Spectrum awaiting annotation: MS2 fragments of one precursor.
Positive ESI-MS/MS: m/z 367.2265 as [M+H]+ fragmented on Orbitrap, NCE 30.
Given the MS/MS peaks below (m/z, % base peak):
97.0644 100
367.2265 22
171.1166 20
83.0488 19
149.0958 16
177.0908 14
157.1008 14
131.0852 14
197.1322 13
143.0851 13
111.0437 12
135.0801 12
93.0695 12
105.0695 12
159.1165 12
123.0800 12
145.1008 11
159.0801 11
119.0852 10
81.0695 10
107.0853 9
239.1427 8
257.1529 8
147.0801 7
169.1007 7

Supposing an [M+H]+ ion, M works out to 367.2265 - 1.0073 = 366.2192 Da.
Formula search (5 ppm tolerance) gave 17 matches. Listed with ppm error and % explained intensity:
C24H30O3 -0.7 ppm, 100%
C18H31N4O2P +2.1 ppm, 98%
C17H30N6OS -2.6 ppm, 95%
C17H27FN6O2 +3.5 ppm, 98%
Most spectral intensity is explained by C24H30O3; it sits at -0.7 ppm with RDBE 10.
Assign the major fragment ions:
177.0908 C11H13O2+, loss of C13H18O
171.1166 C13H15+, loss of C11H16O3
149.0958 C10H13O+, loss of C14H18O2
97.0644 C6H9O+, loss of C18H22O2
83.0488 C5H7O+, loss of C19H24O2
Here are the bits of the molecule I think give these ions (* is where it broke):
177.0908 *CC1(C)C(*)C2CC2C12CCC(=O)O2
149.0958 *C1CC1C1=CC(=O)CCC1(*)C
What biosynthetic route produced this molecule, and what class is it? Terpenoids / Steroids
Where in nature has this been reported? Macaca fascicularis
Matched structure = Drospirenone, C24H30O3, CC12CCC(=O)C=C1C1CC1C1C2CCC2(C)C1C1CC1C21CCC(=O)O1
